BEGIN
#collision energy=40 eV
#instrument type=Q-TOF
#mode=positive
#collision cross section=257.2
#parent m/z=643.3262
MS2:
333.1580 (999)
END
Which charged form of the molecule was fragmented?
[2M+Na]+
What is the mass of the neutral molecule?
310.1681
Which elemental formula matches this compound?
C19H22N2O2
Total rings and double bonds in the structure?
10
